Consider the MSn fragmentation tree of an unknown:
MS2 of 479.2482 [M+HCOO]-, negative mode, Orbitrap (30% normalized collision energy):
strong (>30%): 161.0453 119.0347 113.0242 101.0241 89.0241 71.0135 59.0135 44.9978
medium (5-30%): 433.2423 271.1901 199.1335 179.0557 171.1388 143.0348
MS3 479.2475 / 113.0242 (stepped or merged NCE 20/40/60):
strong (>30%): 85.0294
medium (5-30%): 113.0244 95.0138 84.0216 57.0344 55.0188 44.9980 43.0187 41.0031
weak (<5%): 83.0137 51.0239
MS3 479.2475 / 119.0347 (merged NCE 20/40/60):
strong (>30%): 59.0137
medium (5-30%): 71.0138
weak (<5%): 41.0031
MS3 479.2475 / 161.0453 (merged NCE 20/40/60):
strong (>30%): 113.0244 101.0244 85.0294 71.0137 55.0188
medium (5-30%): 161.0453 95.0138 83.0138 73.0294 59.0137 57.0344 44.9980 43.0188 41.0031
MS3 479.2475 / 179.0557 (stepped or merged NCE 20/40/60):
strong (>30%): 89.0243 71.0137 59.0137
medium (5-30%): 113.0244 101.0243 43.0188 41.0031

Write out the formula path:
C22H39O11-, minus C17H34O8 gives C5H5O3-
C22H39O11-, minus C18H32O7 gives C4H7O4-
C22H39O11-, minus C16H30O6 gives C6H9O5-
C22H39O11-, minus C16H28O5 gives C6H11O6-
- What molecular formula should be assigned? C21H38O9
- Proposed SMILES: CC(C)CCC1(O)C(=O)C(C)(C)C(OC2OC(CO)C(O)C(O)C2O)C(C)(C)C1O
